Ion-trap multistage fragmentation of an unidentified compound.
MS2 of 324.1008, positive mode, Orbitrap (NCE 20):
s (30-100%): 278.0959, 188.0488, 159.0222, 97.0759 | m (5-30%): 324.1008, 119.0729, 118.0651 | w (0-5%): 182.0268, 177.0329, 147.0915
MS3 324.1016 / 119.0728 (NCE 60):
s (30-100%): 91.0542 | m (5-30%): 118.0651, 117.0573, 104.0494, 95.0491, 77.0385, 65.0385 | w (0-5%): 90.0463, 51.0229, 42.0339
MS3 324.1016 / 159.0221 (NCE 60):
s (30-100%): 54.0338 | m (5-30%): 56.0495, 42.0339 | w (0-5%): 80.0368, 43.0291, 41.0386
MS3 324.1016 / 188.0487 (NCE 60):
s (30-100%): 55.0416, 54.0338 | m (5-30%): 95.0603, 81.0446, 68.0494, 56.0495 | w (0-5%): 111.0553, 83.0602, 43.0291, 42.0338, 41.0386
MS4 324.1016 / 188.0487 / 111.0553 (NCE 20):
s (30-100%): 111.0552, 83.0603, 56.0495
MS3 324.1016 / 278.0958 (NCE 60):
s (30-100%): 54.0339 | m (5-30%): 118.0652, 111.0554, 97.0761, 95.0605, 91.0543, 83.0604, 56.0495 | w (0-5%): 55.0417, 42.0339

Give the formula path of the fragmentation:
C14H18N3O4S+, minus C6H9N2O4S gives C8H9N+
C14H18N3O4S+, minus C9H11NO2 gives C5H7N2O2S+
C14H18N3O4S+, minus C8H8O2 gives C6H10N3O2S+
C14H18N3O4S+, minus CH2O2 gives C13H16N3O2S+
adduct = [M+H]+
formula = C14H17N3O4S
smiles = Cc1cnn(C)c1S(=O)(=O)NCC(C(=O)O)c1ccccc1
